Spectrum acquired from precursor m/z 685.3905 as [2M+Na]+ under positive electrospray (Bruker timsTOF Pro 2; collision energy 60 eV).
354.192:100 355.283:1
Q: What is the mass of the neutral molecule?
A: 331.2008
Q: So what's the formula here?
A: C17H25N5O2
